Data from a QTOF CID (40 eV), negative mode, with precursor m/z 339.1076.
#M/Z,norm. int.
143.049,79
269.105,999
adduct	[M-H]-
neutral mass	340.1147
candidate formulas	C15H15F3N4O2 (+0.5 ppm), C11H22FN4O3PS (+4.3 ppm), C14H20ClF3N2O2 (-4.9 ppm), C13H14F6N4 (+7.7 ppm); 75 CHNOPSFCl formulas within 10 ppm
formula	C15H15F3N4O2
fragments	269.105 C14H13N4O2-, 143.049 C10H7O-
smiles	O=C(c1cccc(-c2ncn[nH]2)c1)N1CCCC(O)(C(F)(F)F)C1
